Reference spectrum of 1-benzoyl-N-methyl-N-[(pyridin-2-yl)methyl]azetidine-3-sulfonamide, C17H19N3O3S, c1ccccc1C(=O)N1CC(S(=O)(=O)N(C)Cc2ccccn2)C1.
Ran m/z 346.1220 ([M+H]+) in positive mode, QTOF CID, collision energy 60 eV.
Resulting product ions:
77.0394	97
80.0503	6
92.0502	36
94.0656	7
104.0505	2
105.0343	100
106.0663	2
117.0580	2
118.0656	2
120.0816	3
121.0767	7
130.0656	2
